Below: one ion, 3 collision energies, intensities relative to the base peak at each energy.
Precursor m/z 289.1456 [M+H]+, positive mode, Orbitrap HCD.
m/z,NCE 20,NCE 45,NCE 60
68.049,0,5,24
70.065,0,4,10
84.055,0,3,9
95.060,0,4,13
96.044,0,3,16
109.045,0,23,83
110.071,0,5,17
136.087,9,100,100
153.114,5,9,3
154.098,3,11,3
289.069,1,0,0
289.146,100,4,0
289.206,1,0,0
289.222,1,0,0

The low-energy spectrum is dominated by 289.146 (C15H18FN4O+), the high-energy spectrum by 136.087 (C7H10N3+).
{"fragments": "136.087 C7H10N3+; 110.071 C5H8N3+; 109.045 C7H6F+; 96.044 C5H6NO+; 95.060 C5H7N2+; 70.065 C4H8N+; 68.049 C4H6N+", "formula": "C15H17FN4O", "smiles": "Cc1nc2n(n1)CC(NC(=O)Cc1ccc(F)cc1)CC2"}
